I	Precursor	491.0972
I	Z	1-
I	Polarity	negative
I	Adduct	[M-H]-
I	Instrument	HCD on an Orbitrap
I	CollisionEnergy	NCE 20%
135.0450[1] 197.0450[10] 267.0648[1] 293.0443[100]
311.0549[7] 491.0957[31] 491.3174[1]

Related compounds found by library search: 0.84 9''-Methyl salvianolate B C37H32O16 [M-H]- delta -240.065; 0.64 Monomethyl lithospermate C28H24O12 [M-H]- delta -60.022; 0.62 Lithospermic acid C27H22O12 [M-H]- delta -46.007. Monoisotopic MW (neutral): 492.1056. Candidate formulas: C15H22ClN8O7P (+1.5 ppm), C13H26F5N4O4PS2 (-1.7 ppm), C26H20O10 (-2.4 ppm); 260 CHNOPSFCl formulas within 5 ppm. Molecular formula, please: C26H20O10. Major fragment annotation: 311.0549 C17H11O6-; 293.0443 C17H9O5-; 197.0450 C9H9O5-. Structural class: Phenylpropanoids and polyketides > 2-arylbenzofuran flavonoids. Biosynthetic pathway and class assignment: Shikimates and Phenylpropanoids > Lignans. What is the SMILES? O=C(C=Cc1ccc(O)c2oc(-c3ccc(O)c(O)c3)cc12)OC(Cc1ccc(O)c(O)c1)C(=O)O. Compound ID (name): Salvianolic acid C. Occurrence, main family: Lamiaceae.
